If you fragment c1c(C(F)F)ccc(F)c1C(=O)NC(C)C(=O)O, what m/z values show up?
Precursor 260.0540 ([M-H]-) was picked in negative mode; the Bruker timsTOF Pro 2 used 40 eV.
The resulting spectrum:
{"MZ": [85.0090,87.0247,105.0149,107.0307,114.0201,125.0211,127.0369,128.0495,141.0223,145.0268,148.0567,156.0456,161.0279,176.0508,181.0336], "intensity": [0.04,0.03,0.24,0.18,0.03,1.00,0.15,0.04,0.28,0.35,0.03,0.53,0.29,0.15,0.04], "annotation": ["","","C7H2F-","C7H4F-","C4H4NO3-","C7H3F2-","C7H5F2-","","","C7H4F3-","C9H7FN-","","","C10H7FNO-",""]}
Ion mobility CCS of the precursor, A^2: 157.9
